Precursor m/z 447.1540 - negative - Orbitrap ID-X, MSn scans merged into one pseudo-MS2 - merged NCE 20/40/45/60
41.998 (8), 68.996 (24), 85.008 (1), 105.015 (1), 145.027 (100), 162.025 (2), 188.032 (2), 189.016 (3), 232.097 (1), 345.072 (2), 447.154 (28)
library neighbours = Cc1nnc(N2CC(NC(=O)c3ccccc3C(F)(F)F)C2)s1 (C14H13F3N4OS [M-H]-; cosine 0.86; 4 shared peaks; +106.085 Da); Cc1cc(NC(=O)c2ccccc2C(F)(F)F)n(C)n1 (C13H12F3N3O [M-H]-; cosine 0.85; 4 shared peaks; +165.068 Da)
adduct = [M-H]-
formula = C23H23F3N2O4
fragments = 145.027 C7H4F3-, 68.996 CF3-, 41.998 CNO-
smiles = c1ccc(C(=O)N2CCC(C)(C(=O)NCc3ccc4c(c3)OCO4)CC2)c(C(F)(F)F)c1
name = N-[(2H-1,3-BENZODIOXOL-5-YL)METHYL]-4-METHYL-1-[2-(TRIFLUOROMETHYL)BENZOYL]PIPERIDINE-4-CARBOXAMIDE
